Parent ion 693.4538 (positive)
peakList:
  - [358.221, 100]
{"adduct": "[2M+Na]+", "neutral_mass": "335.2321", "formula": "C17H29N5O2", "instrument": "Bruker timsTOF Pro 2", "collision_energy": "40 eV", "ccs": "258.1"}
